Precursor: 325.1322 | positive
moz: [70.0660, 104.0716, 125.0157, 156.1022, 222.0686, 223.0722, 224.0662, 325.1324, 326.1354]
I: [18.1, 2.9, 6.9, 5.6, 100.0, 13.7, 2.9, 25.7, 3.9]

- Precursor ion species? [M+H]+
- Top-ranked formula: C16H21ClN2O3
- Elemental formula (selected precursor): C16H22ClN2O3+
- Detected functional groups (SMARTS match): carboxylic acid, amide, tertiary amine, benzene ring, aryl chloride
- What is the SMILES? CCN(CC(=O)O)C1CC(NC(=O)Cc2ccccc2Cl)C1
- Identify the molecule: 2-({3-[2-(2-chlorophenyl)acetamido]cyclobutyl}(ethyl)amino)acetic acid
- Instrument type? Bruker timsTOF Pro 2
- Which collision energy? 20 eV
- CCS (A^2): 182.6
